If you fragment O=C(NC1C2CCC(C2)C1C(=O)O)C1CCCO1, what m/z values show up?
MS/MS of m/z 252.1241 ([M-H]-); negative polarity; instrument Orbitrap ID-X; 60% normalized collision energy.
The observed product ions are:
strong (>30%): 41.9981 [CNO-] 84.0450 [C4H6NO-] 114.0556 [C5H8NO2-]
medium (5-30%): 72.0086 [C2H2NO2-] 96.0450 [C5H6NO-]
